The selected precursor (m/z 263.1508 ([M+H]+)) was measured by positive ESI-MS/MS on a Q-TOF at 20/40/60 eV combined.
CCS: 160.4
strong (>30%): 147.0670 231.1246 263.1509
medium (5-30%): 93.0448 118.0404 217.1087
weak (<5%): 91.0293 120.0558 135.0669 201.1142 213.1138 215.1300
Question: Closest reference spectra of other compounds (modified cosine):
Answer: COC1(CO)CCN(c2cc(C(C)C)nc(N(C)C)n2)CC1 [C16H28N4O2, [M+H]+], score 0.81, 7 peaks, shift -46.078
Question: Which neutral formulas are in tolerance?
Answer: C13H18N4O2 (+2.1 ppm), C10H19FN4O3 (-2.3 ppm), C13H26OS2 (+3.9 ppm), C11H23N2O3P (-4.2 ppm); 8 CHNOPSFCl formulas within 10 ppm
Question: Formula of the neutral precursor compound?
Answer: C13H18N4O2
Question: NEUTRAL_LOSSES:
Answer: CH4O (methanol) to 231.1246
Question: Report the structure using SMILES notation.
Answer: COC1(CO)CCN(c2ncnc3[nH]ccc23)CC1
